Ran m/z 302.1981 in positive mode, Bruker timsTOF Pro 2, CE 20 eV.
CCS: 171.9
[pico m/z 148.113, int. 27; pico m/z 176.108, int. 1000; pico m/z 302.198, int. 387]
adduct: [M+H]+
formula: C16H23N5O
smiles: CCc1nc(C(C)C)ccc1C(=O)N(C)Cc1nncn1C
